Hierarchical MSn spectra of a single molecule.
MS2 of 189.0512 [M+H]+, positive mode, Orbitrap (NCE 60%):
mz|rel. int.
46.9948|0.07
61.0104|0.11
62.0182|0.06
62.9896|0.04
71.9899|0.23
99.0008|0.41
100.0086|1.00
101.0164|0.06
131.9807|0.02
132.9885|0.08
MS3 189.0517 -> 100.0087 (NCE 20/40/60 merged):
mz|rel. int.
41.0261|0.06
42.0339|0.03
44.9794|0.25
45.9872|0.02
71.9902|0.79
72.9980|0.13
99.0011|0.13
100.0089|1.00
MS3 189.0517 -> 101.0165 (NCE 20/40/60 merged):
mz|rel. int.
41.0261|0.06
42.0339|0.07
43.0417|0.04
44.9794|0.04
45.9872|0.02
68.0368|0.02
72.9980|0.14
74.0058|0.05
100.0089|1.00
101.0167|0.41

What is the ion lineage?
C7H13N2S2+ -(C4H9S)-> C3H4N2S+
C7H13N2S2+ -(C4H8S)-> C3H5N2S+
1. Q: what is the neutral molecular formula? C7H12N2S2
2. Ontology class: Azoles / Imidazoles
3. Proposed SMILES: CCC(C)SSc1ncc[nH]1
